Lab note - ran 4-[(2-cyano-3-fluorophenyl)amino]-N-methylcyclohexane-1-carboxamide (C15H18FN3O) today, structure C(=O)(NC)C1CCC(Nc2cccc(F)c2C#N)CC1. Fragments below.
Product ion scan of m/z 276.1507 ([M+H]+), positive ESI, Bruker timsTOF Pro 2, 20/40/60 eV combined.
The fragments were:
+++ (> 30 %): 140.108 [C8H14NO+] | ++ (5–30 %): 276.151 [C15H19FN3O+], 245.110 [C14H14FN2O+], 83.086 [C6H11+] | + (≤ 5 %): 163.031, 81.070 [C6H9+]
